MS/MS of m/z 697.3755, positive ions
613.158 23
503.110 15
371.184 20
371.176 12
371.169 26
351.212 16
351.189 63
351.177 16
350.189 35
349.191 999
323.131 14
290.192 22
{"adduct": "[2M+H]+", "formula": "C14H28N4O4S", "instrument": "Bruker timsTOF Pro 2", "collision_energy": "20 eV", "ccs": "251.0"}
